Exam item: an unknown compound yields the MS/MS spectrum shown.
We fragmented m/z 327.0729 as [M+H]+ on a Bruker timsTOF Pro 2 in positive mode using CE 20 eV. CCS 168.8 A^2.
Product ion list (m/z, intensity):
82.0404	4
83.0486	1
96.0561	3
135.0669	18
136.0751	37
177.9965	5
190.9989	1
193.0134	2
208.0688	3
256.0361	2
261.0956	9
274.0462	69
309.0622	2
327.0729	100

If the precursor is [M+H]+, then M = 327.0729 - 1.0073 = 326.0656 Da.
Candidate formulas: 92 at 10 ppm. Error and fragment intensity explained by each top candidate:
C10H13F3N4O3S -1.3 ppm, 100%
C13H12F2N4O2S +2.2 ppm, 100%
C13H15FN4OS2 -4.6 ppm, 100%
Tied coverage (C13H12F2N4O2S / C10H13F3N4O3S). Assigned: C13H12F2N4O2S | +2.2 ppm | RDBE 9
Subformula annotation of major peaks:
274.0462 C10H10F2N3O2S+, loss of C3H3N
135.0669 C6H7N4+, loss of C7H6F2O2S
96.0561 C4H6N3+, loss of C9H7F2NO2S
82.0404 C3H4N3+, loss of C10H9F2NO2S
Portions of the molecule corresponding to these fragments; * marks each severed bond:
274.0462 *n1ccc(NS(=O)(=O)c2cc(F)c(C)cc2F)n1
135.0669 *Nc1ccn(CCC#N)n1
96.0561 *Cn1ccc(N*)n1
82.0404 *Nc1ccn(*)n1
The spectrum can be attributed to N-[1-(2-cyanoethyl)-1H-pyrazol-3-yl]-2,5-difluoro-4-methylbenzene-1-sulfonamide, C13H12F2N4O2S, Cc1cc(F)c(S(=O)(=O)Nc2ccn(CCC#N)n2)cc1F.
